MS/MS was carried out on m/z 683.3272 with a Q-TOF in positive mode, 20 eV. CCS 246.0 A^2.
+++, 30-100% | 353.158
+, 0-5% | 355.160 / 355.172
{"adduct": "[2M+Na]+", "formula": "C17H22N4O3", "fragments": "353.158 C17H22N4NaO3+"}
